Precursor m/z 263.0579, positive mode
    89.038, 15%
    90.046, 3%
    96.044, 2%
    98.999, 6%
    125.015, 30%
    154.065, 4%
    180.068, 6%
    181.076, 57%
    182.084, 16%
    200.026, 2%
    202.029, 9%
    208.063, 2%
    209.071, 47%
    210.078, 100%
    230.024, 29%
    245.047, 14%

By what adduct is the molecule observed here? [M+H]+. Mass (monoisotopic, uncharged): 262.0509. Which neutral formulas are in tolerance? C13H11ClN2O2 (-1.1 ppm), C8H12Cl2N6 (+2.2 ppm), C8H8F2N4O4 (-2.8 ppm), C11H15FO2S2 (+3.3 ppm); 19 CHNOPSFCl formulas within 5 ppm. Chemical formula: C13H11ClN2O2. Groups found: carboxylic acid, aniline nitrogen, benzene ring, pyridine, aryl chloride. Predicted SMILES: Cc1c(Cl)cccc1Nc1ncccc1C(=O)O. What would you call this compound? Clonixin. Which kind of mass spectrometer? Orbitrap ID-X. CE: NCE 60.
